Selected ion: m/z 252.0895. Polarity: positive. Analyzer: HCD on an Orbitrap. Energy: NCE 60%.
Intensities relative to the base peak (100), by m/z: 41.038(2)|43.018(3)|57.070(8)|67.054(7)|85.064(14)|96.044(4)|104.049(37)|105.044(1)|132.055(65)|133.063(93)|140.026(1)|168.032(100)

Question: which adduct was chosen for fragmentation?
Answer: [M+H]+
Question: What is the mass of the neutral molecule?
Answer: 251.0825
Question: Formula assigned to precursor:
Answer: C12H15ClN3O+
Question: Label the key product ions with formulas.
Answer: 168.032 C7H7ClN3+; 133.063 C7H7N3+; 132.055 C7H6N3+
Question: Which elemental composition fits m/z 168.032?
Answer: C7H7ClN3+
Question: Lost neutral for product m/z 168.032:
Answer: C5H8O
Question: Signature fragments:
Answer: 57.070 = butyl cation
Question: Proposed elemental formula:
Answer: C12H14ClN3O
Question: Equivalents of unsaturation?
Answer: 7
Question: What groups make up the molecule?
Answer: pyridine; pyrazole
Question: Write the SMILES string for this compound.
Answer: ClCc1nn(C2CCOCC2)c2ncccc12
